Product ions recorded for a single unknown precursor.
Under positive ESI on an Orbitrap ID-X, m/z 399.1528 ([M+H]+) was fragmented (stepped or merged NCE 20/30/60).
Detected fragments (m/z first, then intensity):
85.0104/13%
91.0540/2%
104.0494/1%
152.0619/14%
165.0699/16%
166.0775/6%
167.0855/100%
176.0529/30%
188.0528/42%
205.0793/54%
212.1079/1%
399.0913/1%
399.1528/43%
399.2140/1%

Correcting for [M+H]+, the parent compound comes out at 399.1528 - 1.0073 = 398.1455 Da.
We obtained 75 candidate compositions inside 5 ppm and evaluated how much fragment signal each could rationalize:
C17H24ClFN6S -0.1 ppm, 100%
C25H22N2OS +0.6 ppm, 100%
C17H18N8O4 +1.1 ppm, 95%
C15H20F2N8OS +1.6 ppm, 100%
C22H23FN2O2S -2.3 ppm, 100%
Tie-break: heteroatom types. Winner C25H22N2OS (+0.6 ppm, RDBE 16); runner-up C17H24ClFN6S needs more element kinds.
MS2 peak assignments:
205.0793 C11H13N2S+, loss of C14H10O
188.0528 C11H10NS+, loss of C14H13NO
176.0529 C10H10NS+, loss of C15H13NO
167.0855 C13H11+, loss of C12H12N2OS
166.0775 C13H10+, loss of C12H13N2OS
165.0699 C13H9+, loss of C12H14N2OS
Cleavage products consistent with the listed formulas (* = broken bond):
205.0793 *NCCc1csc(-c2ccccc2)n1
188.0528 *CCc1csc(-c2ccccc2)n1
176.0529 *Cc1csc(-c2ccccc2)n1
167.0855 *C(c1ccccc1)c1ccccc1
Spectrum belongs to 2,2-diphenyl-N-[2-(2-phenyl-1,3-thiazol-4-yl)ethyl]acetamide (C25H22N2OS); structure given as O=C(NCCc1csc(-c2ccccc2)n1)C(c1ccccc1)c1ccccc1.
Be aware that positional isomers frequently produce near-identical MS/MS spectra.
